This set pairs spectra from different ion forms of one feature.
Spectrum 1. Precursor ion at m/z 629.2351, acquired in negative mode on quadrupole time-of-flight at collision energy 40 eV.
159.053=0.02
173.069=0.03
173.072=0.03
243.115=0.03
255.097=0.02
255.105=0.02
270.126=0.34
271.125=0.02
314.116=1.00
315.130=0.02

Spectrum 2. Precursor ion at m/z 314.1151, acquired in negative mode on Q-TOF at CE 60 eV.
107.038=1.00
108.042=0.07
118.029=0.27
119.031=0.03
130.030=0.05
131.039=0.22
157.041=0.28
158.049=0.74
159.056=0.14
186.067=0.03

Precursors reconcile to 315.1212 from 629.2351 as [2M-H]-; 315.1224 from 314.1151 as [M-H]-.
Top-ranked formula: C16H17N3O4
Exercise: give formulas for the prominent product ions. from the [2M-H]- precursor, 314.116 C16H16N3O4-, 270.126 C15H16N3O2-
Annotated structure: C(=O)(NCc1ccn(-c2ccc(OC)cc2)n1)C1CC1C(=O)O
